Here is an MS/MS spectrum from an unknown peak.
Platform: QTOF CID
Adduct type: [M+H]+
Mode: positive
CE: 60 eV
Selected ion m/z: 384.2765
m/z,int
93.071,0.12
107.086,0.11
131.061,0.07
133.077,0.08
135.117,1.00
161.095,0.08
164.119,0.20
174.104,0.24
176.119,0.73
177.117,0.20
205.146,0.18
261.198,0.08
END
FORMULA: C22H33N5O
RDBE: 9
GROUPS: amide; tertiary amine; aniline nitrogen; pyrrolidine
SMILES: CN(C)c1ccc(C2CCCN2CC(=O)NC2C3CC4CC(C3)CC2C4)nn1
